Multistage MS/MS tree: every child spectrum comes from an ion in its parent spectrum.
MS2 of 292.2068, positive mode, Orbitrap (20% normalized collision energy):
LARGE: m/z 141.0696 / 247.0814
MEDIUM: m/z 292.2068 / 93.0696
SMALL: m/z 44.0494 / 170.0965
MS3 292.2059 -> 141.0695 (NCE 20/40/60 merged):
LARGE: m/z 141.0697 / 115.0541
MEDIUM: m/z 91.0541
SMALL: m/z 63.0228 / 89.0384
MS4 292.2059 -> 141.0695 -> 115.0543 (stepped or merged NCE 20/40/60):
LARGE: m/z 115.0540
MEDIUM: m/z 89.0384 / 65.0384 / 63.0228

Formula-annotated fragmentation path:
C21H26N+ -(C10H17N)-> C11H9+ -(C2H2)-> C9H7+
1. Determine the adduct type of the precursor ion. [M+H]+
2. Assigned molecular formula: C21H25N
3. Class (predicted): Naphthalenes
4. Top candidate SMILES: CN(CC=CC#CC(C)(C)C)Cc1cccc2ccccc12
5. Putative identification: terbinafine
